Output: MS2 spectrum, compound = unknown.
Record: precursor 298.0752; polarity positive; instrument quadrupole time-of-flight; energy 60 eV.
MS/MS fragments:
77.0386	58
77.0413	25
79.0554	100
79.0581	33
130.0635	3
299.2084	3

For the [M+H]+ case the neutral comes to 298.0752 - 1.0073 = 297.0679 Da.
Exam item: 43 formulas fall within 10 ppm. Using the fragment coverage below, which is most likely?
C14H11N5OS -1.7 ppm, 99%
C9H11F4N5S +2.7 ppm, 99%
C13H15NO5S +2.8 ppm, 99%
C11H12FN5O2S -5.6 ppm, 99%
Fragment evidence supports C13H15NO5S and C14H11N5OS equally; accepted formula C13H15NO5S at +2.8 ppm with RDBE 7.
Fragment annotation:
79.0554 C6H7+, loss of C7H9NO5S
77.0386 C6H5+, loss of C7H11NO5S; phenyl
Fragment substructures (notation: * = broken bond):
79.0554 *c1ccc(*)cc1
77.0386 *c1ccc(*)cc1
Identified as O=C(O)c1ccc(S(=O)(=O)NC2CC3CCC2O3)cc1 (molecular formula C13H15NO5S).
